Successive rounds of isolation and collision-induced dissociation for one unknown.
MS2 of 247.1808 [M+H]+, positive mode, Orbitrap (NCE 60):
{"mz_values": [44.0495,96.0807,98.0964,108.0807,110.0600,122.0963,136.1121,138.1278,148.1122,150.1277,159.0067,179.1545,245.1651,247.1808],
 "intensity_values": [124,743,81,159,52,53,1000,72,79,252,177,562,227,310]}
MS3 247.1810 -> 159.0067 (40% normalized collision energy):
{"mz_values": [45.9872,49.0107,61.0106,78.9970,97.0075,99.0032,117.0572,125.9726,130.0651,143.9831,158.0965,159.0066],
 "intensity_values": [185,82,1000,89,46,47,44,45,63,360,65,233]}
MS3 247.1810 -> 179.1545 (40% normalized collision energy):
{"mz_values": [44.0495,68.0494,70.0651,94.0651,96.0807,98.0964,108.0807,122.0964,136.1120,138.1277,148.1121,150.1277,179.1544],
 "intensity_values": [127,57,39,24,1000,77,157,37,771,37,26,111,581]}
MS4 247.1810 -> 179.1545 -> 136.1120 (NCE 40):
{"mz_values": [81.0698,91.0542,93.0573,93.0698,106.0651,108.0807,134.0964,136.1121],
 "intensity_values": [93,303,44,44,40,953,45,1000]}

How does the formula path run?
C15H23N2O+ -(C4H4O)-> C11H19N2+ -(C2H5N)-> C9H14N+
Formula	C15H22N2O
Smiles	O=C1C=CCC2C3CCCN4CCCC(CN12)C34
Name	Sophocarpine
